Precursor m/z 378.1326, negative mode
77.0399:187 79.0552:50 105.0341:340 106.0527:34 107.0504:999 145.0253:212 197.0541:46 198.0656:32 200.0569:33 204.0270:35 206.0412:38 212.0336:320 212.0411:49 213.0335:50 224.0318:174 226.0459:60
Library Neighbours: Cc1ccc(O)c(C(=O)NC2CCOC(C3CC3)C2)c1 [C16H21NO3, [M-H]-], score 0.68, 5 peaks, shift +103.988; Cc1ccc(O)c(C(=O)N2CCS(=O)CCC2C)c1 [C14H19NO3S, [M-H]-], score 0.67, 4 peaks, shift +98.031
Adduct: [M-H]-
Formula: C20H20F3NO3
Fragments: 107.0504 C7H7O-, 79.0552 C6H7-, 77.0399 C6H5-
Groups: amide, benzene ring, furan, trifluoromethyl
Smiles: C1CC(NC(=O)c2occ3c2CCC3)(c2cccc(C(F)(F)F)c2)CCO1
Name: N-{4-[3-(trifluoromethyl)phenyl]oxan-4-yl}-4H,5H,6H-cyclopenta[c]furan-1-carboxamide
Instrument: Bruker timsTOF Pro 2
Collision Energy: 60 eV
Ccs: 190.2
